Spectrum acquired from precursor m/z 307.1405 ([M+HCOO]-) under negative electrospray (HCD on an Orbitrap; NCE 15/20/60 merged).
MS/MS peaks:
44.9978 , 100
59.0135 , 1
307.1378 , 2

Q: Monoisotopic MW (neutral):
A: 262.1416
Q: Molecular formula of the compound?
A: C12H22O6
Q: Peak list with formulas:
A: 44.9978 CHO2-
Q: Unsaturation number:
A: 2
Q: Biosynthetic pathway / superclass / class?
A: Fatty acids; Fatty acyl glycosides; Fatty acyl glycosides of mono- and disaccharides
Q: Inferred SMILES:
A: C1(OCCC=CCC)OC(CO)C(O)C(O)C1O
Q: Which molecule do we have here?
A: (z)-3-hexenyl beta-d-glucopyranoside
Q: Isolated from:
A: Annona muricata, Saussurea medusa and 3 more
